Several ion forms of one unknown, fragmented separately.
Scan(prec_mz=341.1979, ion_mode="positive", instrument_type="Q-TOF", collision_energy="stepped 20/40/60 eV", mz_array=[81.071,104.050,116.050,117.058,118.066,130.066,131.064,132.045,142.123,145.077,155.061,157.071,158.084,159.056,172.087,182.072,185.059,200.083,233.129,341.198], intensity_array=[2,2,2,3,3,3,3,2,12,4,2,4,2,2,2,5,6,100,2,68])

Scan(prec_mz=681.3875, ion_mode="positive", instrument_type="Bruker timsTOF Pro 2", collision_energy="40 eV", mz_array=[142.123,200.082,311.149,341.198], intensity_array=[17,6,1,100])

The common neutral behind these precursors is 340.1906 from 341.1979 as [M+H]+; 340.1901 from 681.3875 as [2M+H]+.
Question: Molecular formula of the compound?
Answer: C19H24N4O2
Question: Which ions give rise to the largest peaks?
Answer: from the [M+H]+ precursor, 200.083 C11H10N3O+, 182.072 C11H8N3+, 145.077 C9H9N2+, 142.123 C8H16NO+
Question: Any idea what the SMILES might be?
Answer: Cn1ncc(NC(=O)N2CCOCC3(CCC3)C2)c1-c1ccccc1
Question: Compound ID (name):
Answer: N-(1-methyl-5-phenyl-1H-pyrazol-4-yl)-6-oxa-9-azaspiro[3.6]decane-9-carboxamide
